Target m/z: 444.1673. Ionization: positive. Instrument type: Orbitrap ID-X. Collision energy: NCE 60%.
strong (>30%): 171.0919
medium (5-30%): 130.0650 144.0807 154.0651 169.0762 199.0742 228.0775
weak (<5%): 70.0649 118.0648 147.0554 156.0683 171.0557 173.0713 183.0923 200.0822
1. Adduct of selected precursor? [M+H]+
2. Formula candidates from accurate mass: C24H21N5O4 (+1.5 ppm), C13H30Cl2F3N7S (-2.8 ppm), C19H30ClN5OS2 (+4.5 ppm), C18H29ClF3N3O2S (-4.7 ppm); 100 CHNOPSFCl formulas within 5 ppm
3. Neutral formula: C24H21N5O4
4. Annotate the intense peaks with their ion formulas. 228.0775 C12H10N3O2+; 171.0919 C11H11N2+; 154.0651 C11H8N+; 144.0807 C10H10N+; 130.0650 C9H8N+
5. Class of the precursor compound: Benzodiazines
6. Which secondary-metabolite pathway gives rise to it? Alkaloids > Anthranilic acid alkaloids
7. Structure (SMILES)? CC1C(=O)N2c3ccccc3C3(O)CC4C(=O)NC(C)(c5nc6ccccc6c(=O)n54)N1C23
8. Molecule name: BRD-K35234321-001-01-9
